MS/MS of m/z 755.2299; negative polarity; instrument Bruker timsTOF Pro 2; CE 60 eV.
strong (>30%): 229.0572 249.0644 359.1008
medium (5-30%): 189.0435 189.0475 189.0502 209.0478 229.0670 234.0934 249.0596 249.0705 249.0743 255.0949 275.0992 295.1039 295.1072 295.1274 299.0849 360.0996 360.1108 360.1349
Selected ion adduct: [2M-H]-
Which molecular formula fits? C16H18F4N2O4
Propose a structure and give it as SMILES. Cc1c(F)cc(C(=O)NCC(F)(F)F)cc1NC(=O)CC(C)(C)C(=O)O
Identified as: 3-({3-fluoro-2-methyl-5-[(2,2,2-trifluoroethyl)carbamoyl]phenyl}carbamoyl)-2,2-dimethylpropanoic acid
